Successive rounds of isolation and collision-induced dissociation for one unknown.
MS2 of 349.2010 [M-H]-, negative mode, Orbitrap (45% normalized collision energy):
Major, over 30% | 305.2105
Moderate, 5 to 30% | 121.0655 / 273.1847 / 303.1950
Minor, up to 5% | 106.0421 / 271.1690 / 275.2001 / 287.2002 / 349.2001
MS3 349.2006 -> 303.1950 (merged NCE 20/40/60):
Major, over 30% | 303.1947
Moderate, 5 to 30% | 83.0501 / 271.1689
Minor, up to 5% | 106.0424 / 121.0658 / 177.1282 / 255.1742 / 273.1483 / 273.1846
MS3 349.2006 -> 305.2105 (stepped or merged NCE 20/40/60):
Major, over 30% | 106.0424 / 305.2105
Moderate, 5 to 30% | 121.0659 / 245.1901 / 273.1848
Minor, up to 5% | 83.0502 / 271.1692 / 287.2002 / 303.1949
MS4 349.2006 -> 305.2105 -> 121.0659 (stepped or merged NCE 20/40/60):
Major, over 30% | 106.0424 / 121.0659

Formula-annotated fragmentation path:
C20H29O5- -(CH2O2)-> C19H27O3-
C20H29O5- -(CO2)-> C19H29O3- -(C11H20O2)-> C8H9O-
Elemental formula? C20H30O5
Structure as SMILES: CC12CCCC(C)(CO)C1CC(O)C1C(C)C3=CC(=O)OC3(O)CC12
